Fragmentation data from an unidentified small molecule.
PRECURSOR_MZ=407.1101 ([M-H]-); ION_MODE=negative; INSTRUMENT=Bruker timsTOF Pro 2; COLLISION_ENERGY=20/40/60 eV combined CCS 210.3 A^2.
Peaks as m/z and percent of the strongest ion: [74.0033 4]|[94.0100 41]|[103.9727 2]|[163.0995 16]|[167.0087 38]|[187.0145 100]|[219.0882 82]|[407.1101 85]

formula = C17H18F2N6O2S
smiles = Cc1cc(N2CCC(NC(=O)c3cc4c(C(F)F)nn(C)c4s3)C2=O)n(C)n1
